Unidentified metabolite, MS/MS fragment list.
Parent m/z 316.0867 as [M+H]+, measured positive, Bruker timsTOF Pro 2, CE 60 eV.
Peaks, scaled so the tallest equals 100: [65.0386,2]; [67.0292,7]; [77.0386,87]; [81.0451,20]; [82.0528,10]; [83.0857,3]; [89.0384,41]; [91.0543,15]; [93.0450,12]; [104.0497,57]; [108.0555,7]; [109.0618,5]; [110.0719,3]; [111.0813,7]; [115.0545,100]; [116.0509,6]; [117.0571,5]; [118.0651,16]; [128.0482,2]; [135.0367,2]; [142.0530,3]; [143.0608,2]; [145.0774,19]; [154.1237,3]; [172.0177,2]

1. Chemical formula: C14H13N5O2S
2. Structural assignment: Cc1ccnc(NS(=O)(=O)c2cnn(-c3ccccc3)c2)n1
3. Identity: N-(4-methylpyrimidin-2-yl)-1-phenyl-1H-pyrazole-4-sulfonamide
